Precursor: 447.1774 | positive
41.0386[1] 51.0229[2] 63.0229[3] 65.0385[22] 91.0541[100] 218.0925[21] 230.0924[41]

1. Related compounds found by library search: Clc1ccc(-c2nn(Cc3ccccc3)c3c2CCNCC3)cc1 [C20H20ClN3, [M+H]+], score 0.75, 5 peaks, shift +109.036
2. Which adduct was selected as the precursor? [M+H]+
3. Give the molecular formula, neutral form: C23H22N6O4
4. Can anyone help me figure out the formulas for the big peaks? 230.0924 C12H12N3O2+; 218.0925 C11H12N3O2+; 91.0541 C7H7+
5. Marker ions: 91.0541 = benzyl/tropylium
6. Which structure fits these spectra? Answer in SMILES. Nc1c(Cc2c(N)n(Cc3ccccc3)c(=O)[nH]c2=O)c(=O)[nH]c(=O)n1Cc1ccccc1
7. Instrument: Orbitrap ID-X, MSn scans merged into one pseudo-MS2
8. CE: NCE 15/20/40/60 merged
